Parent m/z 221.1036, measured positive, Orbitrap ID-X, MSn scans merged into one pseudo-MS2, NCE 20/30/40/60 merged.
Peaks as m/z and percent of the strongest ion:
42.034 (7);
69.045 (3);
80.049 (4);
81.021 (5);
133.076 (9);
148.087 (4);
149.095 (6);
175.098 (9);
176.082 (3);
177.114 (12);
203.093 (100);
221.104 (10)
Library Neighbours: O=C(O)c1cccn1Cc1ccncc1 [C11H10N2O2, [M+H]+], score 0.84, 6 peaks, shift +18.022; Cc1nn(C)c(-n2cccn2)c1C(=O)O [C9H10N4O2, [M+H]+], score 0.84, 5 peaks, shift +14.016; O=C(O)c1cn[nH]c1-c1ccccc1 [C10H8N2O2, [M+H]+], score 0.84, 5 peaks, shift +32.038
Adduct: [M+H]+
Neutral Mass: 220.0960
Candidate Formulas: C10H12N4O2 (+1.4 ppm), C10H20OS2 (+3.5 ppm), C7H13FN4O3 (-3.8 ppm)
Formula: C10H12N4O2
Fragments: 203.093 C10H11N4O+, 177.114 C9H13N4+, 175.098 C9H11N4+
Groups: carboxylic acid; pyrazole
Smiles: c1c(C)cnn1-c1c(C(=O)O)c(C)nn1C
